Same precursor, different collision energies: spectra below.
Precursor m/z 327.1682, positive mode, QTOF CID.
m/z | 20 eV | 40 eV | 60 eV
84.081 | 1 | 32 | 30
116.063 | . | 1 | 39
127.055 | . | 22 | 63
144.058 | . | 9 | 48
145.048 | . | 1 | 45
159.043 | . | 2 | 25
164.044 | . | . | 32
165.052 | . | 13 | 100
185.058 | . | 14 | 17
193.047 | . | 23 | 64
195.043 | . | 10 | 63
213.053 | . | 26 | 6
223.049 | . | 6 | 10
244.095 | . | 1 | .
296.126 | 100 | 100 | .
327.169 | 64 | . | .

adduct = [M+H]+
fragments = 296.126 C16H17F3NO+; 213.053 C11H8F3O+; 195.043 C11H6F3+; 193.047 C11H7F2O+; 185.058 C10H8F3+; 159.043 C8H6F3+; 144.058 C10H8O+; 84.081 C5H10N+
formula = C17H21F3N2O
name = methyl[(1-{2-[4-(trifluoromethyl)phenyl]cyclopropanecarbonyl}pyrrolidin-2-yl)methyl]amine
smiles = CNCC1CCCN1C(=O)C1CC1c1ccc(C(F)(F)F)cc1
